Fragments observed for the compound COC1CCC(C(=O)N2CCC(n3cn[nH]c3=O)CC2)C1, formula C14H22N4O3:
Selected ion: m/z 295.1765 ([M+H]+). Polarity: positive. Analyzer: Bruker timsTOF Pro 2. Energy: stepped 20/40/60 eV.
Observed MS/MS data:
65.0385 5;
67.0543 54;
84.0808 26;
95.0494 22;
99.0802 4;
109.0648 3;
127.0759 32;
152.0821 3;
169.1088 100;
195.0879 4;
263.1508 82;
295.1776 75
Collision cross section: 166.8
